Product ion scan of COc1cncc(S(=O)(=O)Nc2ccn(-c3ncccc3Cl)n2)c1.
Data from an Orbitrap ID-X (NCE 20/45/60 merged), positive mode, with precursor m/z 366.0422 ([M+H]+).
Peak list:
s, above 30% of base peak | 194.035	154.016	366.042 [C14H13ClN5O3S+]	167.024
m, 5-30% | 128.013	159.066 [C8H7N4+]	193.028 [C8H6ClN4+]	130.005	114.010 [C5H5ClN+]	109.052	178.017 [C8H5ClN3+]	132.056	152.013	141.042
w, below 5% | 153.021	285.041	257.046	113.003	138.010	300.065
